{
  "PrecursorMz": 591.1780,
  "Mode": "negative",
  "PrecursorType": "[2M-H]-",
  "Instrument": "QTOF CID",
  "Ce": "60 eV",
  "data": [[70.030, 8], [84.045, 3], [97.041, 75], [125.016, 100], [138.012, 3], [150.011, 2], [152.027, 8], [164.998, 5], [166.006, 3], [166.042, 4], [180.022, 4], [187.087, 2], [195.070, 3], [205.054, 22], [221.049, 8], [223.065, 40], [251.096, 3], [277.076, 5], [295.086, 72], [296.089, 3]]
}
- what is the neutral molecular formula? C14H17ClN2O3
- Give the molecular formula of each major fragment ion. 295.086 C14H16ClN2O3-; 223.065 C11H12ClN2O-; 221.049 C11H10ClN2O-; 205.054 C11H10ClN2-; 152.027 C8H7ClN-; 125.016 C7H6Cl-; 97.041 C4H5N2O-; 70.030 C3H4NO-
- Tentative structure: C1C(=O)N(Cc2ccc(Cl)cc2)CCN1CCC(=O)O
